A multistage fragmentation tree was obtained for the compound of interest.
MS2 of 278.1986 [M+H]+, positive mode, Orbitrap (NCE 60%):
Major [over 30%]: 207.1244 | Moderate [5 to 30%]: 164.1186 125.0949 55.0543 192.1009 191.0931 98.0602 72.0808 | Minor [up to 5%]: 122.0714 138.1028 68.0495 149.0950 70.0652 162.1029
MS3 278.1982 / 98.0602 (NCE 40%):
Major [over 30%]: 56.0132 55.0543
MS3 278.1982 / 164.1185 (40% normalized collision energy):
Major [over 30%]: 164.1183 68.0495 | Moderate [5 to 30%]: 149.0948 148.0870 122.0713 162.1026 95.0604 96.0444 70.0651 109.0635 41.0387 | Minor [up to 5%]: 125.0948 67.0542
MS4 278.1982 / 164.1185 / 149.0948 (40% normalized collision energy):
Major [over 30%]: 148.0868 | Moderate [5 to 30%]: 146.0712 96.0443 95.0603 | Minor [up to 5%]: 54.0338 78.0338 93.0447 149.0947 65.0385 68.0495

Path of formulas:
C14H24N5O+, minus C9H16N4 gives C5H8NO+
C14H24N5O+, minus C5H10N2O gives C9H14N3+, minus CH3 gives C8H11N3+
FORMULA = C14H23N5O
SMILES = CC(C)c1nnc2n1CC(NC(=O)N1CCCC1)CC2
